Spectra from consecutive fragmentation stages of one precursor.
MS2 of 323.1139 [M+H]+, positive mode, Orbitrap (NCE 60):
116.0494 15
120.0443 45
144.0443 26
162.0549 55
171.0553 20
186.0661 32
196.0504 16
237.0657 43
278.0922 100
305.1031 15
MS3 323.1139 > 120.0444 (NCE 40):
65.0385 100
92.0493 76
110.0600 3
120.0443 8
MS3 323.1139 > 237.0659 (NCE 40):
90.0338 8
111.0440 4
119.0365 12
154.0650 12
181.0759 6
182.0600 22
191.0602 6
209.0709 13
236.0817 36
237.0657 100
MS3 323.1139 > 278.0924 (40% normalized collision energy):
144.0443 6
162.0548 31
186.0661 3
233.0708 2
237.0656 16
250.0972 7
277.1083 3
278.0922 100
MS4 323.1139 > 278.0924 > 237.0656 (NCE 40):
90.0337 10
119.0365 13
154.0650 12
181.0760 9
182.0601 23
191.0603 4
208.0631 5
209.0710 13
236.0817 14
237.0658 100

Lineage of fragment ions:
C17H15N4O3+ -(C10H9N3O2)-> C7H6NO+
C17H15N4O3+ -(CH3NO)-> C16H12N3O2+ -(C2H3N)-> C14H9N2O2+
Molecular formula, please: C17H14N4O3
Structure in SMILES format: O=C(O)c1ccccc1Nc1ccnc(Nc2cccc(O)c2)n1
Common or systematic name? 4-anilinopyrimidine 8c
